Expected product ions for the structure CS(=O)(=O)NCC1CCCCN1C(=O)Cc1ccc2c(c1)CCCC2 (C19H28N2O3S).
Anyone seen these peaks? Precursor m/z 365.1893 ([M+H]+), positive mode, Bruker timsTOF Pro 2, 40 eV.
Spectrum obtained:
270.185 4 C18H24NO+
195.098 4
193.101 65
145.102 100 C11H13+
117.071 5 C9H9+
115.123 2 C6H15N2+
98.097 13 C6H12N+
CCS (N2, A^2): 188.6
